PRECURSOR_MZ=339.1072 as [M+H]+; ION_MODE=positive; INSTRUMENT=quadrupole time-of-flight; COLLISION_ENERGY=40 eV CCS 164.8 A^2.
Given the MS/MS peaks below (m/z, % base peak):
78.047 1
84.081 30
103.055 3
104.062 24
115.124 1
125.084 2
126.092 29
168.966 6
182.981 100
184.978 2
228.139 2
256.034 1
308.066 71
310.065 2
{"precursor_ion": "C16H24BrN2O+", "neutral_losses": "CH5N (methylamine) to 308.066", "formula": "C16H23BrN2O", "smiles": "CNCC1CCCN1C(=O)CC(C)c1ccccc1Br"}
